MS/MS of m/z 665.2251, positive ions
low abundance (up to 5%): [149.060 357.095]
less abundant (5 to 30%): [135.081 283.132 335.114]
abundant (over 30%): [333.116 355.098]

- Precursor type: [2M+H]+
- Candidate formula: C18H20O4S
- Which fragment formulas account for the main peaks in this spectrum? 333.116 C18H21O4S+, 135.081 C9H11O+
- Structure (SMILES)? CCOc1ccccc1CS(=O)Cc1cccc2c1OCCO2
- MS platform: Bruker timsTOF Pro 2
- Which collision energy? 20 eV
- Collision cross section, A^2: 247.3
